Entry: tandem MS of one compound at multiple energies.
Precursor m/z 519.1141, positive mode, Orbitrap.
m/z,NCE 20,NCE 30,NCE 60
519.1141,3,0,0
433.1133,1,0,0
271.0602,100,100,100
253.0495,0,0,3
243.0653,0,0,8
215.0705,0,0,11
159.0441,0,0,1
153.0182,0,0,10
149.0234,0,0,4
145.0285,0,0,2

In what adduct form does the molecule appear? [M+H]+. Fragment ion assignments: 271.0602 C15H11O5+. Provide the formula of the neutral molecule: C24H22O13. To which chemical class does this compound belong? Isoflavonoid O-glycosides. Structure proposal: O=C(O)CC(=O)OCC1OC(Oc2cc(O)c3c(=O)c(-c4ccc(O)cc4)coc3c2)C(O)C(O)C1O. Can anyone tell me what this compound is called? Malonylgenistin. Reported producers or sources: Glycine max, Pueraria montana, Lupinus albus and others.
